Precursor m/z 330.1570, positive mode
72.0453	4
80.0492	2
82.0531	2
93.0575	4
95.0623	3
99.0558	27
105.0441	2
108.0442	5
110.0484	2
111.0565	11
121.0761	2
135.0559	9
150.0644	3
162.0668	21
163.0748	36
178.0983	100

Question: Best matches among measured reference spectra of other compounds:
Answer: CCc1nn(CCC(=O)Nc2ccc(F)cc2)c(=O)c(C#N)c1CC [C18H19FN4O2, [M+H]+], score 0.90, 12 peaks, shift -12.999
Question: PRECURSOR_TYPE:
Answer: [M+H]+
Question: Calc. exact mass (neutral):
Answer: 329.1488
Question: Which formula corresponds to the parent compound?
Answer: C16H19N5O3
Question: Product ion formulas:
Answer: 178.0983 C9H12N3O+, 162.0668 C8H8N3O+, 99.0558 C4H7N2O+
Question: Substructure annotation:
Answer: amide; nitrile
Question: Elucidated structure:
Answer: CCc1nn(CCC(=O)Nc2cc(C)on2)c(=O)c(C#N)c1CC
Question: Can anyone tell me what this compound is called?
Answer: 3-(5-cyano-3,4-diethyl-6-oxo-1,6-dihydropyridazin-1-yl)-N-(5-methyl-1,2-oxazol-3-yl)propanamide
Question: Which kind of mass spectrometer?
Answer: Bruker timsTOF Pro 2
Question: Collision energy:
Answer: 60 eV
Question: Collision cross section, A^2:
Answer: 181.2
